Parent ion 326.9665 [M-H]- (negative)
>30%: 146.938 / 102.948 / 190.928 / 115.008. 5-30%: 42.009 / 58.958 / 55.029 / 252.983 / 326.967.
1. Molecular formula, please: C9H9BrN6OS
2. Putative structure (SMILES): Cn1nnnc1SCC(=O)Nc1ccc(Br)cn1
3. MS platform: Orbitrap ID-X
4. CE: merged NCE 20/30/60
